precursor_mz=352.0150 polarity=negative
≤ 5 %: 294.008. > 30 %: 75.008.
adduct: [M-H]-
formula: C16H13Cl2NO4
fragments: 75.008 C2H3O3-
class: Halobenzenes
name: Aceclofenac
smiles: O=C(O)COC(=O)Cc1ccccc1Nc1c(Cl)cccc1Cl
instrument: Orbitrap ID-X
collision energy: NCE 15%
